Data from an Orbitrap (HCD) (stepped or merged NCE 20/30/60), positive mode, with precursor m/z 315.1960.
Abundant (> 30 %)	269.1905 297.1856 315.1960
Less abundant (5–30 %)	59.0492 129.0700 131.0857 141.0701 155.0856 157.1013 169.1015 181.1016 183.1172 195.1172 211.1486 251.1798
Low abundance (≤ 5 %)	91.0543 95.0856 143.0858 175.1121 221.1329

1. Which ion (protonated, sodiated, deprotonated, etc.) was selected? [M+H-H2O]+
2. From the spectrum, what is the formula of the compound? C20H28O4
